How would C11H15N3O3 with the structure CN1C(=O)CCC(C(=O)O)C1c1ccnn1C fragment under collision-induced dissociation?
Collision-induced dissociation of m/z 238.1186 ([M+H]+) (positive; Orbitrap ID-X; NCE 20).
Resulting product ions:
- STRONG: 189.0658,238.1186,220.1081
- MEDIUM: 194.1288,163.0866,83.0602,147.0553,161.0709
